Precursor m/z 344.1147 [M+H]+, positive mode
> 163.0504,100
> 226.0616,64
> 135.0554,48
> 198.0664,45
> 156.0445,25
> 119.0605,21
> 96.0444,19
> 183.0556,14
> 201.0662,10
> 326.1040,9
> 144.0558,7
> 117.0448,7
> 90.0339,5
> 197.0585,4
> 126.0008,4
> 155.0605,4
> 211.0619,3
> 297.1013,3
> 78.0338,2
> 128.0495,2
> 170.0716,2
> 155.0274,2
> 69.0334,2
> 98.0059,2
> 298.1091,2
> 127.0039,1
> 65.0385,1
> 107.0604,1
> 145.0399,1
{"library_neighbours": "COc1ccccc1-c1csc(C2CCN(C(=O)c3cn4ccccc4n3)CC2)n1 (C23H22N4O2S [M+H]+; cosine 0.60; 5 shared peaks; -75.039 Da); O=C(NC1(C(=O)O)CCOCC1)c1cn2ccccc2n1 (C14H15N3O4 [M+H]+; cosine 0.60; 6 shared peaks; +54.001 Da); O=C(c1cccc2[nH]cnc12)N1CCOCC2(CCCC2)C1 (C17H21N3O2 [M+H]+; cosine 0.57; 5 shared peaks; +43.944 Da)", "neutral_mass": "343.1069", "formula": "C19H13N5O2", "fragments": "326.1040 C19H12N5O+; 226.0616 C12H8N3O2+; 198.0664 C11H8N3O+; 183.0556 C11H7N2O+; 155.0605 C10H7N2+; 144.0558 C8H6N3+; 119.0605 C7H7N2+; 117.0448 C7H5N2+", "groups": "amide; benzene ring; pyridine; furan; imidazole", "smiles": "O=C(Nc1ccc2nc(-c3ccco3)[nH]c2c1)c1cccn2ccnc12", "instrument": "Orbitrap ID-X", "collision_energy": "NCE 60"}
